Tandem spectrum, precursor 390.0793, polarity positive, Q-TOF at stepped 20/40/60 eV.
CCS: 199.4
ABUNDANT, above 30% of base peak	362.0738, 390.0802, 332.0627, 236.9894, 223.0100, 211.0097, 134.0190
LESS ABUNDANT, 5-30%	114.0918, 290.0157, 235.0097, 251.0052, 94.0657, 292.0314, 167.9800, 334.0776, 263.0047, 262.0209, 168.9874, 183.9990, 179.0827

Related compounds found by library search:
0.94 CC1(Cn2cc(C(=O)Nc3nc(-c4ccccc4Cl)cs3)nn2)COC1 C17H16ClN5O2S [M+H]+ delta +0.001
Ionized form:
[M+H]+
Candidate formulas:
C17H16ClN5O2S (+1.8 ppm), C13H14F6N3O2P (-2.0 ppm), C16H16N5O3PS (+2.3 ppm), C11H17F6NO5S (-2.9 ppm), C15H9F2N7O4 (+9.3 ppm); 170 CHNOPSFCl formulas within 10 ppm
Which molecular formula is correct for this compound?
C17H16ClN5O2S
Major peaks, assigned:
236.9894 C10H6ClN2OS+; 211.0097 C9H8ClN2S+
Which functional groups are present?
amide, benzene ring, thiazole, aryl chloride
Proposed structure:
C1OCC1(C)Cn1cc(C(=O)Nc2nc(-c3ccc(Cl)cc3)cs2)nn1
